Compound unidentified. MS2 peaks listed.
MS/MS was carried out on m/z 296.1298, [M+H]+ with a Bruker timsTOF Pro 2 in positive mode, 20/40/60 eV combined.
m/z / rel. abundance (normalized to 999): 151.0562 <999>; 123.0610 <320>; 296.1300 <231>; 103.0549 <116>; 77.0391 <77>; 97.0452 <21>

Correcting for [M+H]+, the parent compound comes out at 296.1298 - 1.0073 = 295.1225 Da.
26 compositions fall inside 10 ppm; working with C15H18FNO4 (+1.8 ppm; RDBE 7).
Can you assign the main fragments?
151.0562 C9H8FO+, loss of C6H11NO3
123.0610 C8H8F+, loss of C7H11NO4
77.0391 C6H5+, loss of C9H14FNO4; phenyl
Structure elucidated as Cc1cc(C(=O)N2CCC(O)(C(=O)O)CC2)cc(C)c1F; its formula is C15H18FNO4.
